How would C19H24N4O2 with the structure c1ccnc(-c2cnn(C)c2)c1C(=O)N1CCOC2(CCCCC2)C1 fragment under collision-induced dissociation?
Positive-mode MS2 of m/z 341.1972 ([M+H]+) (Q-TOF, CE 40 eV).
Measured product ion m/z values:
m/z 341.197 (I=0.109)
m/z 247.119 (I=0.024)
m/z 188.082 (I=0.125)
m/z 186.067 (I=1.000)
m/z 159.056 (I=0.147)
m/z 158.072 (I=0.206)
m/z 145.040 (I=0.026)
m/z 95.086 (I=0.065)
Ion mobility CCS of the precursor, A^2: 182.2
